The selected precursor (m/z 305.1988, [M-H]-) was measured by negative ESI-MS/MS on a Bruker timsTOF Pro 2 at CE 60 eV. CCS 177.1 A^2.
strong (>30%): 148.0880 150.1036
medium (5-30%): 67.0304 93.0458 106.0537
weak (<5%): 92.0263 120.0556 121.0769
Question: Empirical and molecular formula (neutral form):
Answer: C16H26N4O2
Question: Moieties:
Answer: methoxy, urea, piperidine, pyrazole
Question: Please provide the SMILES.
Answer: COC1CCC(NC(=O)N2CCCCC2c2cc[nH]n2)CC1
